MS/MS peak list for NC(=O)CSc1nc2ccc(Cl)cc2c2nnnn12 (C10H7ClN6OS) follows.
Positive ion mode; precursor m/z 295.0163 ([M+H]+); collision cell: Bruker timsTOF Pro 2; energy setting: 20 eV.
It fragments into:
221.988:100 183.985:64 249.984:62 249.990:19[C9H5ClN5S+] 194.978:18 224.004:15 182.981:15 89.018:14
Collision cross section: 159.9
